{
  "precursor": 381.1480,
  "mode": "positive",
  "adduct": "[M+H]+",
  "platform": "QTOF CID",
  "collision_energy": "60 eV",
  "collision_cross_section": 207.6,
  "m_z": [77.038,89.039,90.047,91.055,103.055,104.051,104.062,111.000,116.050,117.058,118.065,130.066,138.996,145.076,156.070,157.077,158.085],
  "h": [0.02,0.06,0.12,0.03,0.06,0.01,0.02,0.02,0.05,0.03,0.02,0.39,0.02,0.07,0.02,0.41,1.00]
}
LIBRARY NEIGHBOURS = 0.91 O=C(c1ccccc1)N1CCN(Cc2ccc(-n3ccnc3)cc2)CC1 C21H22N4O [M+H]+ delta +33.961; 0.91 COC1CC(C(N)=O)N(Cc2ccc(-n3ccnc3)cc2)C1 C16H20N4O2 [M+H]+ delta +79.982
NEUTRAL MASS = 380.1404
CANDIDATE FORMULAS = C21H21ClN4O (+0.9 ppm), C21H29ClS2 (+2.1 ppm), C19H26ClN2O2P (-3.5 ppm), C14H23F2N4O4P (-4.7 ppm); 122 CHNOPSFCl formulas within 10 ppm
FORMULA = C21H21ClN4O
FRAGMENTS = 158.085 C10H10N2+; 157.077 C10H9N2+; 145.076 C9H9N2+; 130.066 C9H8N+; 116.050 C8H6N+; 103.055 C8H7+; 90.047 C7H6+; 89.039 C7H5+
GROUPS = amide; tertiary amine; benzene ring; piperazine; imidazole; aryl chloride
SMILES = O=C(c1ccc(Cl)cc1)N1CCN(Cc2ccc(-n3ccnc3)cc2)CC1
